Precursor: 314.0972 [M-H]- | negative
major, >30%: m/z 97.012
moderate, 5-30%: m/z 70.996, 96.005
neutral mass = 315.1041
candidate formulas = C11H20F2NO5P (-0.8 ppm), C16H17N3O2S (+1.0 ppm), C12H17N3O7 (-6.9 ppm), C12H23ClFNO3S (-8.4 ppm); 47 CHNOPSFCl formulas within 10 ppm
formula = C16H17N3O2S
fragments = 97.012 C5H5S-; 96.005 C5H4S-
smiles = Cc1ccsc1C(=O)NC1CCN(C(=O)c2ccccn2)C1
instrument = Bruker timsTOF Pro 2
collision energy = 40 eV
ccs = 177.7
